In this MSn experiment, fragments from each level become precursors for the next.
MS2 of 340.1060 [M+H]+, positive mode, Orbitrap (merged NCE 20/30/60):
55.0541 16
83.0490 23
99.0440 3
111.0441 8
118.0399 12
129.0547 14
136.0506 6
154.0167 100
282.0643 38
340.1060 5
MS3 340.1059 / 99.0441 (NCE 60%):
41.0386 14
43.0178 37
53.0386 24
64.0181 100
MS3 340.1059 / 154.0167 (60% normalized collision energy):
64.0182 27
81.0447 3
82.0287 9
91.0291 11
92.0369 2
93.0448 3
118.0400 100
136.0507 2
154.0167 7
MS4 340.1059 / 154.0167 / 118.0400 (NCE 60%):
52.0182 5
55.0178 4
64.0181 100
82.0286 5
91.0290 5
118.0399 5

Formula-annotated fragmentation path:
C15H19ClN3O4+, minus C10H12ClN3O2 gives C5H7O2+
C15H19ClN3O4+, minus C9H14O4 gives C6H5ClN3+, minus ClH gives C6H4N3+
Formula	C15H18ClN3O4
Smiles	CC1(C)OC2C(n3ccc4c(Cl)ncnc43)OC(CO)C2(C)O1
